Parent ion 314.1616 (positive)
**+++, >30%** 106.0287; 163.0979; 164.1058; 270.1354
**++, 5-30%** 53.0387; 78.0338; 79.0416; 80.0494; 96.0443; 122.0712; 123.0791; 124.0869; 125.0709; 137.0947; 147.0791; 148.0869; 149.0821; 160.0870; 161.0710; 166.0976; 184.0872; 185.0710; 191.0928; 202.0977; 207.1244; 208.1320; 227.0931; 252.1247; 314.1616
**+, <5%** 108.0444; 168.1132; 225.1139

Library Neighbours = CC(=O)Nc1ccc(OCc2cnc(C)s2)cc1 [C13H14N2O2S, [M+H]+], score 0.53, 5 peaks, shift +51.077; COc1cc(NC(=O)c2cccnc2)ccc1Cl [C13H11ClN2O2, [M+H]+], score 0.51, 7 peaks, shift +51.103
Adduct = [M+H]+
Formula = C16H19N5O2
Fragments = 270.1354 C14H16N5O+; 164.1058 C8H12N4+; 106.0287 C6H4NO+
Smiles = Cc1nc(N2CCOCC2)nc(C)c1NC(=O)c1ccncc1
Instrument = Orbitrap ID-X
Collision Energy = NCE 60%
